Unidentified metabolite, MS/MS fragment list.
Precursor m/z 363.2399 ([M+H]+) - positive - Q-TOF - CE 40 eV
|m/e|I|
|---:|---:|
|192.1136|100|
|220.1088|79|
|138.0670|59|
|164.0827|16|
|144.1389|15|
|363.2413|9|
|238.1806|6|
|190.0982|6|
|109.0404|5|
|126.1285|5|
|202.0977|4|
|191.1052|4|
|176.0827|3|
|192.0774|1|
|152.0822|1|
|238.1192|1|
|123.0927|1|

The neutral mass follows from [M+H]+ as 363.2399 - 1.0073 = 362.2326 Da.
23 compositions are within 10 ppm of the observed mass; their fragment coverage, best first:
C19H30N4O3 +2.3 ppm, 100%
C15H26N10O +9.7 ppm, 100%
C17H35N2O4P -2.3 ppm, 98%
C13H31N8O2P +5.1 ppm, 91%
Although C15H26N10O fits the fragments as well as C19H30N4O3 does, the formula is C19H30N4O3 (+2.3 ppm, RDBE 7).
Identify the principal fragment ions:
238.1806 C14H24NO2+, loss of C5H7N3O
220.1088 C11H14N3O2+, loss of C8H17NO
192.1136 C10H14N3O+, loss of C9H17NO2
190.0982 C10H12N3O+, loss of C9H19NO2
164.0827 C8H10N3O+, loss of C11H21NO2
144.1389 C8H18NO+, loss of C11H13N3O2
138.0670 C6H8N3O+, loss of C13H23NO2
126.1285 C8H16N+, loss of C11H15N3O3
109.0404 C5H5N2O+, loss of C14H26N2O2
Matched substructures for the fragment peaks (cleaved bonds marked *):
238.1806 *CCC(CC*)C(=O)N1CCC(CO)(CCC)C1
220.1088 *C(=O)C1CCN(c2nccc(OC)n2)CC1
192.1136 *C1CCN(c2nccc(OC)n2)CC1
190.0982 *C1CCN(c2nccc(OC)n2)CC1
Name: {1-[1-(4-methoxypyrimidin-2-yl)piperidine-4-carbonyl]-3-propylpyrrolidin-3-yl}methanol; Formula: C19H30N4O3; SMILES: CCCC1(CO)CCN(C(=O)C2CCN(c3nccc(OC)n3)CC2)C1
